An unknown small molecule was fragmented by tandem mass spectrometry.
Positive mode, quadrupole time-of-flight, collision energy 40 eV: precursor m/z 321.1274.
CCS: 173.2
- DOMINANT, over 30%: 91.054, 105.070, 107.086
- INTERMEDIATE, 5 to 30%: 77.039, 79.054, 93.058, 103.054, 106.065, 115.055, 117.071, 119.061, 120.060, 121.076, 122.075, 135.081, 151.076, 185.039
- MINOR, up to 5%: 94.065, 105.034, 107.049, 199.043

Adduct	[M+H]+
Neutral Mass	320.1195
Precursor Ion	C16H21N2O3S+
Fragments	135.081 C9H11O+; 121.076 C7H9N2+; 107.086 C8H11+; 105.070 C8H9+; 91.054 C7H7+
Diagnostic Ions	77.039 = phenyl
Formula	C16H20N2O3S
Rdbe	8
Groups	methoxy; sulfonamide; benzene ring; pyridine
Smiles	COc1ccc(S(=O)(=O)NCCc2ccccn2)c(C)c1C
Name	4-methoxy-2,3-dimethyl-N-[2-(pyridin-2-yl)ethyl]benzene-1-sulfonamide
